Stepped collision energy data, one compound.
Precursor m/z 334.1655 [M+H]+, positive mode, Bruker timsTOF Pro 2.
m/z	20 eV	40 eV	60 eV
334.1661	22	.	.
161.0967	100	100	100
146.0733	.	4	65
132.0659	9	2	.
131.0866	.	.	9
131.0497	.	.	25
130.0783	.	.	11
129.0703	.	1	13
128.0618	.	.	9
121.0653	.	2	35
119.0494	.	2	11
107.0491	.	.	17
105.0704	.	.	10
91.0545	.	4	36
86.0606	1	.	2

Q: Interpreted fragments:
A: 161.0967 C11H13O+; 146.0733 C10H10O+; 131.0497 C9H7O+; 130.0783 C10H10+; 129.0703 C10H9+; 121.0653 C8H9O+; 119.0494 C8H7O+; 107.0491 C7H7O+
Q: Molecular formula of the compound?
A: C18H23NO5
Q: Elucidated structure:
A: OC(=O)C1CN(C(=O)CC2CCCc3cc(OC)ccc32)CCO1
